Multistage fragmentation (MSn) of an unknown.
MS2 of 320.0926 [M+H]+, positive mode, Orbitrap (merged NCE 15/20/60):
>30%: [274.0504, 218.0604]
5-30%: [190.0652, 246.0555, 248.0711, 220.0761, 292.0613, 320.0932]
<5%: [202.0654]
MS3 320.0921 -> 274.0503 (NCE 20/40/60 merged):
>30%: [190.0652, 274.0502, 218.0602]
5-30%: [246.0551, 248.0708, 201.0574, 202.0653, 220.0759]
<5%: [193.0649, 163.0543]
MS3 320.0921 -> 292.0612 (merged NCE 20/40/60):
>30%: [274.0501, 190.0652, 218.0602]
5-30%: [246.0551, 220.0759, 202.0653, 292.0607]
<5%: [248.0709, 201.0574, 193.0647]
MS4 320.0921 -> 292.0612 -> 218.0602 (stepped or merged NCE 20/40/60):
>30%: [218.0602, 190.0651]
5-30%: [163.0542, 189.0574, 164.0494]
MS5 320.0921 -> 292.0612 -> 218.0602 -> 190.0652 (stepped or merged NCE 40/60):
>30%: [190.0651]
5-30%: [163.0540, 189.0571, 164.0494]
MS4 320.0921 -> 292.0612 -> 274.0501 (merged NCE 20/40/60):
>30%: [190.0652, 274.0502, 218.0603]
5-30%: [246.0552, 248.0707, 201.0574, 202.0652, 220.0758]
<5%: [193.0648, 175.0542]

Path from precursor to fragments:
C19H14NO4+ -(C2H6O)-> C17H8NO3+
C19H14NO4+ -(C2H4)-> C17H10NO4+ -(C2H2O3)-> C15H8NO+ -(CO)-> C14H8N+
C19H14NO4+ -(C2H4)-> C17H10NO4+ -(H2O)-> C17H8NO3+
Q: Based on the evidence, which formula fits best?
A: C19H13NO4
Q: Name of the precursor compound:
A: NQDI-1
Q: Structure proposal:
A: CCOC(=O)c1c2c3c(cccc3[nH]c1=O)C(=O)c1ccccc1-2
